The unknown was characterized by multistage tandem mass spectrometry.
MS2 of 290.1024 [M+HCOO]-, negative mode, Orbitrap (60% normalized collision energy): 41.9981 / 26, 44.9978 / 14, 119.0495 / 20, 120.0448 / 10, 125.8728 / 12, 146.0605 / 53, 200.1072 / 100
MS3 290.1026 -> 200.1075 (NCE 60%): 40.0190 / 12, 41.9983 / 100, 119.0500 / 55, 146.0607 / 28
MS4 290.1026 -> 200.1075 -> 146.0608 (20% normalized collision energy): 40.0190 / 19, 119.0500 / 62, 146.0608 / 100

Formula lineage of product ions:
C15H16NO5- -(C2H2O4)-> C13H14NO- -(C4H6)-> C9H8NO-
Determine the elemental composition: C14H15NO3. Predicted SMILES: O=C(O)c1cccc(C(=O)NC2CC=CCC2)c1.
